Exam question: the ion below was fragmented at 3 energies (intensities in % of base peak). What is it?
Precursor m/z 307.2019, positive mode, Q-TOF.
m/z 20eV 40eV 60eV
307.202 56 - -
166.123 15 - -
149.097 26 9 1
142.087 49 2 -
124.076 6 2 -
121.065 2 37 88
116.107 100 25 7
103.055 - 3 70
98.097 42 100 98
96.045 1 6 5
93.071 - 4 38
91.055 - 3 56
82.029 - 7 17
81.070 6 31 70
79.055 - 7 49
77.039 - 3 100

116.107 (C6H14NO+) rules the low-energy spectrum, and 77.039 (C6H5+) rules the high-energy one.
- Identify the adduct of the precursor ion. [M+H]+
- MS2 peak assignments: 166.123 C10H16NO+, 149.097 C10H13O+, 142.087 C7H12NO2+, 121.065 C8H9O+, 116.107 C6H14NO+, 103.055 C8H7+, 98.097 C6H12N+, 93.071 C7H9+
- MolecularFormula: C17H26N2O3
- SMILES: CCOc1ccc(CCNC(=O)N2CC(O)CCC2C)cc1
- So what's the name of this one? rac-(2R,5R)-N-[2-(4-ethoxyphenyl)ethyl]-5-hydroxy-2-methylpiperidine-1-carboxamide
